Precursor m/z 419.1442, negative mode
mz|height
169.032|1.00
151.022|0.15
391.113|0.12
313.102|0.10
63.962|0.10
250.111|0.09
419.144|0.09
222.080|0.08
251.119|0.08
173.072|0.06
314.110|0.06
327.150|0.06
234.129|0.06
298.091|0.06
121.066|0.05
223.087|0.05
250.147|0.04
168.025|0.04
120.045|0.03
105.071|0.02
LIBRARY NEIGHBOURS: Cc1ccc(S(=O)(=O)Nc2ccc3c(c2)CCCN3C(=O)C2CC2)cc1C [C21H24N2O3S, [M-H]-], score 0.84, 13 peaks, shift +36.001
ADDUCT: [M-H]-
NEUTRAL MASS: 420.1508
FORMULA: C24H24N2O3S
SMILES: Cc1ccc(C)c(S(=O)(=O)Nc2ccc3c(c2)CCCN3C(=O)c2ccccc2)c1
INSTRUMENT: Orbitrap ID-X
COLLISION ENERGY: 60% (normalized)
